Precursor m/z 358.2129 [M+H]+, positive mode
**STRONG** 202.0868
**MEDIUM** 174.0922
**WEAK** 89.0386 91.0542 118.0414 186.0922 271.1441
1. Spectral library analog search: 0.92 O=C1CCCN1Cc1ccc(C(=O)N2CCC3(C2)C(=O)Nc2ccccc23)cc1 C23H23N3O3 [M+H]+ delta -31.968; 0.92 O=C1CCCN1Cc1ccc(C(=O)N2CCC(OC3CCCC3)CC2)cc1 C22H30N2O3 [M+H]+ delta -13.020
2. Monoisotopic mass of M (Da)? 357.2052
3. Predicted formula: C20H27N3O3
4. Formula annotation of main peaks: 271.1441 C16H19N2O2+; 202.0868 C12H12NO2+; 174.0922 C11H12NO+
5. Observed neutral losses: C4H9NO (morpholine) to 271.1441
6. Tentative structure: c1cc(CN2CCCC2=O)ccc1C(=O)N1CCC(N2CCOCC2)C1
7. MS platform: Bruker timsTOF Pro 2
8. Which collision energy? 40 eV
9. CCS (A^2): 191.8
